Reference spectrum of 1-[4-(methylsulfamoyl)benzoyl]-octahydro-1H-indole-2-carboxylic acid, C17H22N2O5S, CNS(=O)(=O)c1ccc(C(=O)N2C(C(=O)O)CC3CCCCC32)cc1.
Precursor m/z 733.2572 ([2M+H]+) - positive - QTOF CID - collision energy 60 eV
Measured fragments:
mz: [198.023, 124.113, 215.049, 134.061]
h: [100, 20, 5, 4]
ion: ["C8H8NO3S+", "C8H14N+", null, "C8H8NO+"]
Ion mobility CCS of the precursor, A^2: 262.7
